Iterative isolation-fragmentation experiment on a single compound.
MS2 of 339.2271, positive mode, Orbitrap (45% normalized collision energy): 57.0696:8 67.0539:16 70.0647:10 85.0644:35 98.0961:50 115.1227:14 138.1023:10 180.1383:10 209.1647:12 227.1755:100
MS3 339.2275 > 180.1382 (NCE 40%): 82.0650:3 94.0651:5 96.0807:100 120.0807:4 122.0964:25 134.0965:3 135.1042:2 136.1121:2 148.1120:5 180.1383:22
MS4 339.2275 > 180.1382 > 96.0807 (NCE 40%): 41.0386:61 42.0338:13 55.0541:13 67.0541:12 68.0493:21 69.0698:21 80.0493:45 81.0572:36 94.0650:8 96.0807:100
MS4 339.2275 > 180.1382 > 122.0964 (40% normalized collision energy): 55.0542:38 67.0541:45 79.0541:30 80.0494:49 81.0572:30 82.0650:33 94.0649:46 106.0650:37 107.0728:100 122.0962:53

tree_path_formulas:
C18H31N2O4+ -(C7H13NO3)-> C11H18NO+ -(C5H8O)-> C6H10N+
C18H31N2O4+ -(C7H13NO3)-> C11H18NO+ -(C3H6O)-> C8H12N+
ADDUCT: [M+H]+
FORMULA: C18H30N2O4
SMILES: CC1(CNC(=O)C2CCCOC2)CCN(C(=O)C2CCCOC2)C1
